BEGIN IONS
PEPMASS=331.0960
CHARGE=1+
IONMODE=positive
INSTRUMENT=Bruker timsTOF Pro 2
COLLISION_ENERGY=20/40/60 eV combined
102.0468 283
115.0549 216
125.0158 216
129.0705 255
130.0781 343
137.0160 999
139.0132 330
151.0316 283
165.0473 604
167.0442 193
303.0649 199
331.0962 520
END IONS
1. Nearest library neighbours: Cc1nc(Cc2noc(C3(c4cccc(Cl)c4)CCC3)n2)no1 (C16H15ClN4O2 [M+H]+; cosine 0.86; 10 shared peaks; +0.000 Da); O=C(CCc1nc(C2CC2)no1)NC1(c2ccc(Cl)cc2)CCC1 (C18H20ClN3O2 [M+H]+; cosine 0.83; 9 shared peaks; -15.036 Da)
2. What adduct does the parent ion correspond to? [M+H]+
3. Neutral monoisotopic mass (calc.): 330.0884
4. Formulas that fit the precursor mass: C11H12F2N6O4 (-0.3 ppm), C16H15ClN4O2 (+1.1 ppm), C11H16Cl2N8 (+3.7 ppm), C12H21F2O4PS (+6.4 ppm), C13H25Cl2O3P (-9.4 ppm); 84 CHNOPSFCl formulas within 10 ppm
5. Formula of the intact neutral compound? C16H15ClN4O2
6. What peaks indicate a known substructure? 125.0158 = chlorobenzyl
7. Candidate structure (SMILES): o1nc(Cc2noc(C)n2)nc1C1(c2ccc(Cl)cc2)CCC1
